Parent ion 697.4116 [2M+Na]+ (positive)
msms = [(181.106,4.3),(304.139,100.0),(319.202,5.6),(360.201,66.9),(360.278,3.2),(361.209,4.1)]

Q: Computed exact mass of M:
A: 337.2114
Q: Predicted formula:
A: C16H27N5O3
Q: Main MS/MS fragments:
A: 360.201 C16H27N5NaO3+, 304.139 C12H19N5NaO3+
Q: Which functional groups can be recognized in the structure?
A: urea; morpholine
Q: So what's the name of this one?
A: N-[(1-tert-butyl-1H-1,2,4-triazol-5-yl)methyl]-7-methyl-2,6-dioxa-9-azaspiro[4.5]decane-9-carboxamide
Q: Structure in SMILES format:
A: c1nc(CNC(=O)N2CC(C)OC3(CCOC3)C2)n(C(C)(C)C)n1
Q: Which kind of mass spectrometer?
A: Bruker timsTOF Pro 2
Q: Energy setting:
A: 60 eV
Q: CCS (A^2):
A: 257.7
